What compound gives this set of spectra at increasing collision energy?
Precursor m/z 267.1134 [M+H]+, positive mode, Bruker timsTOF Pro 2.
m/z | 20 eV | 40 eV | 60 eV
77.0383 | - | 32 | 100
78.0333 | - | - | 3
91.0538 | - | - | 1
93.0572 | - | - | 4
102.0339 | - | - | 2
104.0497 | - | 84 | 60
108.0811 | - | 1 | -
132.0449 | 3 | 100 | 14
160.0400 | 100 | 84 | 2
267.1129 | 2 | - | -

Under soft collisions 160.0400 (C9H6NO2+) leads; under hard collisions 77.0383 (C6H5+) leads.
1. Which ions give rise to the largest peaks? 160.0400 C9H6NO2+, 132.0449 C8H6NO+, 104.0497 C7H6N+, 77.0383 C6H5+
2. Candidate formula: C16H14N2O2
3. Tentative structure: Cc1cccc(NC(=O)c2oc3ccccc3c2N)c1
